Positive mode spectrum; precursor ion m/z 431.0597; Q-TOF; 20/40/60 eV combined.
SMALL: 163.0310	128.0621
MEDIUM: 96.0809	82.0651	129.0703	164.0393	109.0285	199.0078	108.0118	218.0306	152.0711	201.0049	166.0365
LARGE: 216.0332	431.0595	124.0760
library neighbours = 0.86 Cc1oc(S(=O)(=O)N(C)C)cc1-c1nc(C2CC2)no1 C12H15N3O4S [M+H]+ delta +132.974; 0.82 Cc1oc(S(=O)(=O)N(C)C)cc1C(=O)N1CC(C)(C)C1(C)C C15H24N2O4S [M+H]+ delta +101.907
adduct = [M+H]+
candidate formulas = C18H20Cl2N2O4S (+0.8 ppm), C21H11F4N2O2P (+7.0 ppm), C21H13ClF6O (-8.1 ppm); 346 CHNOPSFCl formulas within 10 ppm
formula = C18H20Cl2N2O4S
fragments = 216.0332 C8H10NO4S+; 129.0703 C10H9+; 124.0760 C7H10NO+; 109.0285 C6H5O2+; 82.0651 C5H8N+
smiles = Cc1oc(S(=O)(=O)N(C)C)cc1C(=O)N1CCc2c(Cl)cc(Cl)cc2C1C
